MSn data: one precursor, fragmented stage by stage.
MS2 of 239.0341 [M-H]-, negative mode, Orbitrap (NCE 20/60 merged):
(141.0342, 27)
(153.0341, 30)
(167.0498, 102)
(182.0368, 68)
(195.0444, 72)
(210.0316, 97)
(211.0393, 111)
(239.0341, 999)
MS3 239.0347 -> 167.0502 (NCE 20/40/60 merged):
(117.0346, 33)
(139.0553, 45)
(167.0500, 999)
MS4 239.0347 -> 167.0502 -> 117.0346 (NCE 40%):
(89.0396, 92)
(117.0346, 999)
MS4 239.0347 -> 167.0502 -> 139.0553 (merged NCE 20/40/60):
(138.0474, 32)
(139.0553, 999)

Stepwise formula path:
C14H7O4- -(C2O3)-> C12H7O- -(C4H2)-> C8H5O-
C14H7O4- -(C2O3)-> C12H7O- -(CO)-> C11H7-
FORMULA: C14H8O4
CLASS: Anthraquinones
SMILES: O=C1c2ccc(O)cc2C(=O)c2ccc(O)cc21
NAME: 2,6-Dihydroxyanthraquinone
